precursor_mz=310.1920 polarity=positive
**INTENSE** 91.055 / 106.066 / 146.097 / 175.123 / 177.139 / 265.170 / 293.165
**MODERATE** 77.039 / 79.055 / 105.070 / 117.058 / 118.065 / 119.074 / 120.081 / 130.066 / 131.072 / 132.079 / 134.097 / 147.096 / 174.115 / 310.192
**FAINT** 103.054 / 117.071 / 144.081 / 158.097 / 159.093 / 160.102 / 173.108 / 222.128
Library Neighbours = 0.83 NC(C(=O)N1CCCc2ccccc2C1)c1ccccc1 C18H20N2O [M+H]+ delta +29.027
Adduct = [M+H]+
Formula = C19H23N3O
Fragments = 293.165 C19H21N2O+; 265.170 C18H21N2+; 175.123 C11H15N2+; 106.066 C7H8N+; 91.055 C7H7+
Smiles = Cc1ccccc1N1CCN(C(=O)C(N)c2ccccc2)CC1
Instrument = Bruker timsTOF Pro 2
Collision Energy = 20/40/60 eV combined
Ccs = 179.4
